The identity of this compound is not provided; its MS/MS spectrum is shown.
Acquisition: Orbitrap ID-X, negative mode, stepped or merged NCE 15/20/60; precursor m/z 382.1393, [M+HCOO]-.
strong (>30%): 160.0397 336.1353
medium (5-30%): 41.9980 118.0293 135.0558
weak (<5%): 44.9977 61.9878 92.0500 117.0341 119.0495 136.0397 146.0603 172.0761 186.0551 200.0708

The [M+HCOO]- assignment implies a neutral mass of 382.1393 - 44.9982 = 337.1411 Da.
Mass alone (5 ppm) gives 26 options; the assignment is C19H19N3O3, error -4.6 ppm, RDBE 12.
So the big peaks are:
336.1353 C19H18N3O3-, loss of formic acid from the adduct (CH2O2)
200.0708 C12H10NO2-, loss of C8H10N2O3
160.0397 C9H6NO2-, loss of C11H14N2O3
135.0558 C7H7N2O-, loss of C13H13NO4
118.0293 C7H4NO-, loss of C13H16N2O4
117.0341 C8H5O-, loss of C12H15N3O4
41.9980 CNO-, loss of C19H20N2O4; cyanate
Here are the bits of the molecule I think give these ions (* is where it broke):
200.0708 *CCCNc1cc(=O)oc2ccccc12
160.0397 *Nc1cc(=O)oc2ccccc12
135.0558 *NC(=O)c1ccc(C)nc1
118.0293 *C(=O)c1ccc(C)nc1
The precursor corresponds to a C19H19N3O3 species with structure Cc1ccc(C(=O)NCCCNc2cc(=O)oc3ccccc23)cn1.
